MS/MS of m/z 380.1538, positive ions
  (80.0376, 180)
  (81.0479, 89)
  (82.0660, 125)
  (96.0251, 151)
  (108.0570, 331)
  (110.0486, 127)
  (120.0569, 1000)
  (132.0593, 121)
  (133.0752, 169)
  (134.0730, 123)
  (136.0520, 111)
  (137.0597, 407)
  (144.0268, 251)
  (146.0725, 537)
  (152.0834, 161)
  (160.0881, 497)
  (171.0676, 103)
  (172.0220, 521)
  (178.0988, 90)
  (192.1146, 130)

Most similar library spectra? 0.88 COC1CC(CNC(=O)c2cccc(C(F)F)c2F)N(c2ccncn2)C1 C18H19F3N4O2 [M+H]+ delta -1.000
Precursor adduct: [M+H]+
Formulas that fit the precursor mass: C17H19F2N5O3 (+2.4 ppm), C11H21F4N5O5 (-3.6 ppm), C13H28Cl2FN3O4 (+6.4 ppm), C14H23F2N5O3S (-6.4 ppm), C14H29ClF2NO4P (-6.7 ppm); 92 CHNOPSFCl formulas within 10 ppm
Neutral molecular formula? C17H19F2N5O3
SMILES: COC1CC(CNC(=O)c2ccnc(OC(F)F)c2)N(c2ccncn2)C1
Which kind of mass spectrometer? Bruker timsTOF Pro 2
Energy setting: 60 eV
CCS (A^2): 182.7
